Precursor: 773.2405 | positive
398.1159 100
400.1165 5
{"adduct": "[2M+Na]+", "formula": "C18H21N3O4S", "instrument": "Bruker timsTOF Pro 2", "collision_energy": "60 eV", "ccs": "253.7"}
